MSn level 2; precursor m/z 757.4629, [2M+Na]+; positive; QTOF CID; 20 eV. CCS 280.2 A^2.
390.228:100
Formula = C21H29N5O
Precursor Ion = C42H58N10NaO2+
